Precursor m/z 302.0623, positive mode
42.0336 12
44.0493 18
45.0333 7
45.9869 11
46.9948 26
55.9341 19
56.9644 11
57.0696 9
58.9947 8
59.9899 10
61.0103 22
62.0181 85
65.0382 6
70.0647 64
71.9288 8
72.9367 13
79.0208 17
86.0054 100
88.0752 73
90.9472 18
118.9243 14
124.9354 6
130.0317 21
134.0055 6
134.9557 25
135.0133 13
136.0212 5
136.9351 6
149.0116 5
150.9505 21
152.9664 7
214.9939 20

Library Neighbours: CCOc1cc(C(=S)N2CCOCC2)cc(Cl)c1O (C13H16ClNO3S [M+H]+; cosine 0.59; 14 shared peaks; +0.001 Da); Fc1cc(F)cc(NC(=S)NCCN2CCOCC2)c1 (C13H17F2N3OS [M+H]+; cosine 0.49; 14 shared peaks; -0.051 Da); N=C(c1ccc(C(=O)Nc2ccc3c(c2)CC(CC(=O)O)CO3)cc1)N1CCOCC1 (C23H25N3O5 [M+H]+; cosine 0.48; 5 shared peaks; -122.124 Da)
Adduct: [M+H]+
Formula: C11H15N3O3S2
Rdbe: 6
Smiles: NS(=O)(=O)c1ccc(NC(=S)N2CCOCC2)cc1
Instrument: Orbitrap ID-X
Collision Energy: NCE 60%
